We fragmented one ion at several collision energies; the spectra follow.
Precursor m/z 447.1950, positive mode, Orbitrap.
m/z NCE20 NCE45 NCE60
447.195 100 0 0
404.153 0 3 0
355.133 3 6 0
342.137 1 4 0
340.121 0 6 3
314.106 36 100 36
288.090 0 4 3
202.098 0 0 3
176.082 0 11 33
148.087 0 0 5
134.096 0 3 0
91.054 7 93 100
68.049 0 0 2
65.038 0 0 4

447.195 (C26H28ClN4O+) is most intense at low collision energy but is overtaken by 91.054 (C7H7+) at high collision energy.
Adduct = [M+H]+
Formula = C26H27ClN4O
Smiles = c1cc(C2CC(=O)c3c(C)nc(N4CCN(Cc5ccccc5)CC4)nc3C2)ccc1Cl
